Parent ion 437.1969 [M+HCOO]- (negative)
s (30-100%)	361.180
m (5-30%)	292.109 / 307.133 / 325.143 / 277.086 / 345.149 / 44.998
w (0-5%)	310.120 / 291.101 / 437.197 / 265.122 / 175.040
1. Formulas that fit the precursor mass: C20H31F3O2S (-2.5 ppm), C22H29FO5 (-3.1 ppm), C26H29FS (+3.3 ppm), C15H30Cl2N8 (+4.2 ppm), C15H29FN6O3S (-4.8 ppm); 40 CHNOPSFCl formulas within 5 ppm
2. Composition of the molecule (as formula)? C22H29FO5
3. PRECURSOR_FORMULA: C23H30FO7-
4. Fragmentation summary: 325.143 C20H21O4-; 310.120 C19H18O4-; 307.133 C20H19O3-; 292.109 C19H16O3-
5. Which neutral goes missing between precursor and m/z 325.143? C3H9FO3
6. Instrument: Orbitrap ID-X, MSn scans merged into one pseudo-MS2
7. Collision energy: stepped or merged NCE 20/30/40/60
